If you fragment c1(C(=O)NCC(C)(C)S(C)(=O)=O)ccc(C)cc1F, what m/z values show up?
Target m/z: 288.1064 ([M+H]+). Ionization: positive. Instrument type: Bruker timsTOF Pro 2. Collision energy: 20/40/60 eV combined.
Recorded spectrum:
```text
83.029  105
109.045  287 C7H6F+
137.040  1000 C8H6FO+
208.114  216 C12H15FNO+
288.107  74 C13H19FNO3S+
```
